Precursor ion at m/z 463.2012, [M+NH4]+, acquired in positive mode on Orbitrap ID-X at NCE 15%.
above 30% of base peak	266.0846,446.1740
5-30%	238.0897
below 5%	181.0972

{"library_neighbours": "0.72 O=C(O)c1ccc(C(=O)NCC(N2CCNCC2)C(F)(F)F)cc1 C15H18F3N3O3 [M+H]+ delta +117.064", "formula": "C22H27N3O5S", "fragments": "446.1740 C22H28N3O5S+; 266.0846 C13H16NO3S+; 238.0897 C12H16NO2S+; 181.0972 C9H13N2O2+", "neutral_losses": "H3N (ammonia from the adduct) to 446.1740", "rdbe": "11", "smiles": "CCOC(=O)Nc1ccc(NC(=O)C2CCN(S(=O)(=O)c3ccc(C)cc3)CC2)cc1"}
